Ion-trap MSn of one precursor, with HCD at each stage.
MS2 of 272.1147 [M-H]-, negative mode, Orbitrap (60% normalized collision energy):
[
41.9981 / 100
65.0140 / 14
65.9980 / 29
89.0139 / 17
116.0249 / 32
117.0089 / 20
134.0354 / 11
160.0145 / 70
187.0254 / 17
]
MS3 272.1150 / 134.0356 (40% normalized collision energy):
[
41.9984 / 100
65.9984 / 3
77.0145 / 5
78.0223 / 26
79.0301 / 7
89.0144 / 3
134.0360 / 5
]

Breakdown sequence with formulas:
C13H14N5O2-, minus C7H10N2O gives C6H4N3O-
formula	C13H15N5O2
smiles	Cc1noc(-c2ccc(NC(=O)N3CCCC3)cn2)n1
